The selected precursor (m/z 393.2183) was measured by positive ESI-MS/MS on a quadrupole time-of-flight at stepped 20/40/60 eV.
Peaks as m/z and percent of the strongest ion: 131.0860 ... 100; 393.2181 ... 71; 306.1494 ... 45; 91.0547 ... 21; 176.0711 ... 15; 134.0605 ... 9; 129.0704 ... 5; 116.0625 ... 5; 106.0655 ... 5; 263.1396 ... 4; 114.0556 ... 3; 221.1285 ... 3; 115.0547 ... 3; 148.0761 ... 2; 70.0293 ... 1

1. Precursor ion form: [M+H]+
2. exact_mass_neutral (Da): 392.2100
3. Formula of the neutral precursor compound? C24H28N2O3
4. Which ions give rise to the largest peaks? 306.1494 C20H20NO2+, 176.0711 C10H10NO2+, 134.0605 C8H8NO+, 131.0860 C10H11+, 129.0704 C10H9+, 116.0625 C9H8+, 106.0655 C7H8N+, 91.0547 C7H7+
5. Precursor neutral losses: C4H9NO (morpholine) to 306.1494
6. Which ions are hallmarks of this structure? 91.0547 = benzyl/tropylium
7. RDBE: 12
8. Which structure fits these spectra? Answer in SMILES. Cc1c(NC(=O)CC2CCCc3ccccc32)cccc1C(=O)N1CCOCC1
